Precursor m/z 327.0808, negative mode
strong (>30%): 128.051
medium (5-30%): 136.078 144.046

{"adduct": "[M-H]-", "formula": "C17H16N2O3S", "fragments": "136.078 C8H10NO-, 128.051 C9H6N-", "smiles": "Cc1ccc(NS(=O)(=O)c2cccc3ncccc23)c(C)c1O", "name": "N-(3-hydroxy-2,4-dimethylphenyl)quinoline-5-sulfonamide", "instrument": "Bruker timsTOF Pro 2", "collision_energy": "60 eV", "ccs": "174.0"}
